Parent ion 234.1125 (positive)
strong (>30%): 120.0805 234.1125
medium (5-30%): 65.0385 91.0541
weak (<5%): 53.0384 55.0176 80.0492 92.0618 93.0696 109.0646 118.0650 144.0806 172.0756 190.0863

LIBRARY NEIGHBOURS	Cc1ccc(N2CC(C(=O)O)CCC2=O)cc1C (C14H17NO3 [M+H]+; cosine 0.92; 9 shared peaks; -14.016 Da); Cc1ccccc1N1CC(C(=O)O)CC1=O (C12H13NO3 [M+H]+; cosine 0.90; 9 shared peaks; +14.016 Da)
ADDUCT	[M+H]+
CANDIDATE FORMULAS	C13H15NO3 (+0.1 ppm), C11H17F2NS (+1.1 ppm), C6H15N7OS (-2.8 ppm), C7H16N5O2P (+4.6 ppm), C10H16FNO4 (-4.8 ppm); 6 CHNOPSFCl formulas within 5 ppm
FORMULA	C13H15NO3
PRECURSOR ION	C13H16NO3+
FRAGMENTS	120.0805 C8H10N+; 118.0650 C8H8N+; 93.0696 C7H9+; 91.0541 C7H7+; 65.0385 C5H5+
GROUPS	carboxylic acid, lactam, benzene ring
SMILES	Cc1ccccc1N1CC(C(=O)O)CCC1=O
NAME	1-(2-methylphenyl)-6-oxopiperidine-3-carboxylic acid
INSTRUMENT	Orbitrap ID-X, MSn scans merged into one pseudo-MS2
COLLISION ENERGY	stepped or merged NCE 20/40/45/60
